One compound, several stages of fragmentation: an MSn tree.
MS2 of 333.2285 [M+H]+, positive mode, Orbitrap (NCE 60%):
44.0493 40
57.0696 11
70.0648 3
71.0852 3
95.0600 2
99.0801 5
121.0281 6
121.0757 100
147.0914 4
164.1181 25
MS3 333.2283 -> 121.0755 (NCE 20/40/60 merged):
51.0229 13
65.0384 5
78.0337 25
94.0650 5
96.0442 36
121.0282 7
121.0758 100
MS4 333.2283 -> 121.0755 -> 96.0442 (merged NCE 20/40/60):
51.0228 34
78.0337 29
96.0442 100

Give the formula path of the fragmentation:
C18H29N4O2+ -(C11H20N2O2)-> C7H9N2+
1. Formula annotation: C18H28N4O2
2. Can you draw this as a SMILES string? CC(NC(=O)CC(C)(C)C)C(=O)N1CCN(c2ccccn2)CC1
3. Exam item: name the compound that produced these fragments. 3,3-DIMETHYL-N-{1-OXO-1-[4-(PYRIDIN-2-YL)PIPERAZIN-1-YL]PROPAN-2-YL}BUTANAMIDE
